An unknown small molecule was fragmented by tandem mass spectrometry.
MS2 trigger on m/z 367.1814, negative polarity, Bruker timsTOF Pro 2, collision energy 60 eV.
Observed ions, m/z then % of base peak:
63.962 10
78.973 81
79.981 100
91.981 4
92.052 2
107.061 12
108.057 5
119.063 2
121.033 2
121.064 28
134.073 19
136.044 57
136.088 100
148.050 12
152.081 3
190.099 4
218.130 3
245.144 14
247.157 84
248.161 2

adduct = [M-H]-
neutral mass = 368.1882
precursor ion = C17H27N4O3S-
fragments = 247.157 C13H19N4O-; 148.050 C7H6N3O-; 136.088 C7H10N3-; 136.044 C4H10NO2S-; 134.073 C7H8N3-; 107.061 C6H7N2-; 79.981 H2NO2S-; 78.973 HNO2S-
formula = C17H28N4O3S
rdbe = 6
groups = amide, sulfonamide, piperidine, pyrazole
smiles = C1CC(C(=O)Nc2c3c(nn2C)CCC3)CCN1S(=O)(=O)CCCC
